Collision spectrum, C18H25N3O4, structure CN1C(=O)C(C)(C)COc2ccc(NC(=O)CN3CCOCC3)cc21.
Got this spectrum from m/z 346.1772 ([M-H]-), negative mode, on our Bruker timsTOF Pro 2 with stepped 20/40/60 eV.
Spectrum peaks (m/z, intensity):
161.0354 100
346.1767 85
231.0773 49
331.1534 15
159.0202 5
133.0406 3
134.0253 2
